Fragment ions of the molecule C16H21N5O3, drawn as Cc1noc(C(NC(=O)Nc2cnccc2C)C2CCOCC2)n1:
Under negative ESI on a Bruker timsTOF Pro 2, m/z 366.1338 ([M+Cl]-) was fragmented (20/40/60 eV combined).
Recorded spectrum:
366.1335:152 330.1572:999 222.0865:29 181.0622:707 155.0840:43 110.0612:25 107.0616:530
CCS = 260.4
